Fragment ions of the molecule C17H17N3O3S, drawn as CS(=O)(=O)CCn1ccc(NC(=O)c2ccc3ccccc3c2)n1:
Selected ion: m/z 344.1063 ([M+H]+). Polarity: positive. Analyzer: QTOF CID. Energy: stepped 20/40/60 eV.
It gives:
127.055/96 "C10H7+"
153.058/17
155.050/88 "C11H7O+"
190.066/10
219.080/25
246.103/11 "C16H12N3+"
326.096/47 "C17H16N3O2S+"
344.107/100 "C17H18N3O3S+"
Collision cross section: 183.5
